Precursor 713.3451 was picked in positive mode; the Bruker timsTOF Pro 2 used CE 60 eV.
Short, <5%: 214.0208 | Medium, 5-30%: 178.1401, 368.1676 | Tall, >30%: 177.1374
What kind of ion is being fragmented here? [2M+Na]+. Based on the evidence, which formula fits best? C15H22F3N5O. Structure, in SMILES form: O=C(Nc1ccn(CC(F)(F)F)n1)N1CCCC1CN1CCCC1.
